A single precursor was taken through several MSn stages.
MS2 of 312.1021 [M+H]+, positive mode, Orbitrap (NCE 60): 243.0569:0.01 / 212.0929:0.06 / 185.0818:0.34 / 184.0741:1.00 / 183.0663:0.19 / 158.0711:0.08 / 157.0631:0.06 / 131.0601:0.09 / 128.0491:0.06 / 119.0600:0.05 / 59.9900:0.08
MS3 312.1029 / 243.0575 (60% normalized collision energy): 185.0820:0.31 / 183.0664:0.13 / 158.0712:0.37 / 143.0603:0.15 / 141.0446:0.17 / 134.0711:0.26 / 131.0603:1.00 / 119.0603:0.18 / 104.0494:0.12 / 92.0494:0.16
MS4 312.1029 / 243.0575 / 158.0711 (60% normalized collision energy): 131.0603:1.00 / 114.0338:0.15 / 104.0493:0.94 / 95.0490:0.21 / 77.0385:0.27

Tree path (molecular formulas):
C14H14N7S+, minus C3H5N2 gives C11H9N5S+, minus C2HN2S gives C9H8N3+
- Determine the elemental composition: C14H13N7S
- Proposed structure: CC1=Nn2c(nnc2-c2cnn(-c3ccccc3)c2N)SC1
